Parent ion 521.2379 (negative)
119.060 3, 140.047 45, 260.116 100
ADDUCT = [2M-H]-
FORMULA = C12H15N5O2
FRAGMENTS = 260.116 C12H14N5O2-; 140.047 C5H6N3O2-; 119.060 C7H7N2-
SMILES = Cn1cc(C(=O)NC2CCCc3cn[nH]c32)[nH]c1=O
NAME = 1-methyl-2-oxo-N-(4,5,6,7-tetrahydro-1H-indazol-7-yl)-2,3-dihydro-1H-imidazole-4-carboxamide
INSTRUMENT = Bruker timsTOF Pro 2
COLLISION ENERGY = stepped 20/40/60 eV
CCS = 258.0
